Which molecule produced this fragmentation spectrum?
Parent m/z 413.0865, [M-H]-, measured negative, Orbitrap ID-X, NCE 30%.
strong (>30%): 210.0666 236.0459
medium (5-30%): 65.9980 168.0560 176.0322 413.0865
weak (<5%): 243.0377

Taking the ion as [M-H]-, the neutral mass is 413.0865 + 1.0073 = 414.0938 Da.
formula_candidates=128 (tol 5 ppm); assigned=C20H13F3N4O3; error=-0.5 ppm; rdbe=15
Interpretation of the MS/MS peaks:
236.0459 C13H6N3O2-, loss of C7H6F3NO
210.0666 C12H8N3O-, loss of C8H4F3NO2
168.0560 C10H6N3-, loss of C10H6F3NO3
65.9980 C3NO-, loss of C17H12F3N3O2
Fragment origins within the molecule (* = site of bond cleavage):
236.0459 *C(=O)Cc1nnc(-c2ccc3ncccc3c2)o1
210.0666 *Cc1nnc(-c2ccc3ncccc3c2)o1
Everything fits O=C(Cc1nnc(-c2ccc3ncccc3c2)o1)Nc1ccc(OC(F)(F)F)cc1, a C20H13F3N4O3 molecule.
